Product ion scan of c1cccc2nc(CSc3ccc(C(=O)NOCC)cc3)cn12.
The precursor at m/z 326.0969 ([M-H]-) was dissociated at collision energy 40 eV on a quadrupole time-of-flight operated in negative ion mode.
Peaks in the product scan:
150.003(100)
134.007(76)
135.999(52)
108.004(29)
122.008(7)
109.012(6)
165.995(6)
122.005(3)
132.997(3)
132.999(2)
